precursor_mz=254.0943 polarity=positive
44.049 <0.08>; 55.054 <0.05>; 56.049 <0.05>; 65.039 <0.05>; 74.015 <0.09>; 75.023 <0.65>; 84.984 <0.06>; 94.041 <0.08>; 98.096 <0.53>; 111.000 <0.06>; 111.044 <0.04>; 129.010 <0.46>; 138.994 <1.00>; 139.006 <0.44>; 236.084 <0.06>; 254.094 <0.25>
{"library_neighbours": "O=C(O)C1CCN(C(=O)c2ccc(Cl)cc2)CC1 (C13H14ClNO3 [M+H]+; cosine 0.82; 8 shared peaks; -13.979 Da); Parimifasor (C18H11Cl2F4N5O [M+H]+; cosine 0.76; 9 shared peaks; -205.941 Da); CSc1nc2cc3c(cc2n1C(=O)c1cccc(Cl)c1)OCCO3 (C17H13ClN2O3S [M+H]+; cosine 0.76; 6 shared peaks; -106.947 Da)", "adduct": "[M+H]+", "candidate_formulas": "C13H16ClNO2 (+0.3 ppm), C11H12FN3O3 (+3.0 ppm), C10H17ClFNO3 (-4.3 ppm); 10 CHNOPSFCl formulas within 5 ppm", "formula": "C13H16ClNO2", "smiles": "O=C(c1ccc(Cl)cc1)N1CCCCC1CO", "instrument": "Orbitrap ID-X, MSn scans merged into one pseudo-MS2", "collision_energy": "stepped or merged NCE 20/30/40/60"}
